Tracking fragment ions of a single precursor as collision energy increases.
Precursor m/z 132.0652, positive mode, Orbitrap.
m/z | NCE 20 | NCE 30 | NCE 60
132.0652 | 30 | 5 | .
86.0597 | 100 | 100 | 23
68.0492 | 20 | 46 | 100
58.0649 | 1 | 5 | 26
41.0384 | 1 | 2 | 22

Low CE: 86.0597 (C4H8NO+) most intense. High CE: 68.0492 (C4H6N+) most intense.
Q: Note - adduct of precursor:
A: [M+H]+
Q: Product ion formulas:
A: 86.0597 C4H8NO+; 68.0492 C4H6N+; 58.0649 C3H8N+; 41.0384 C3H5+
Q: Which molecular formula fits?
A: C5H9NO3
Q: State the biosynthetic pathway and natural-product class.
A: Amino acids and Peptides > Small peptides
Q: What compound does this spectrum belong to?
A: L-Hydroxyproline
Q: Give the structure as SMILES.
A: O=C(O)C1CC(O)CN1
Q: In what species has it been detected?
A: Vicia faba, Caenorhabditis elegans, Homo sapiens
